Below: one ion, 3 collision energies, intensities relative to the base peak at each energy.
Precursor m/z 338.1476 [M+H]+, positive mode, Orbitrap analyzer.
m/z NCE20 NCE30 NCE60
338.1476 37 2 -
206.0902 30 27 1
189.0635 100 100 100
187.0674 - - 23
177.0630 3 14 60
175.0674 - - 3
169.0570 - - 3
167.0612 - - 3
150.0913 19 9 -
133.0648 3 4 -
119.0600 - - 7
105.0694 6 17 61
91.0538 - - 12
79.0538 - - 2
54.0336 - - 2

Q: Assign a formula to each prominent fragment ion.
206.0902 C8H11F3N3+, 189.0635 C8H8F3N2+, 177.0630 C7H8F3N2+, 150.0913 C9H12NO+, 105.0694 C8H9+, 91.0538 C7H7+
Molecular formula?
C17H18F3N3O
What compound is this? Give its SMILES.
Cc1cc(C(F)(F)F)nc(CCNC(=O)CCc2ccccc2)n1
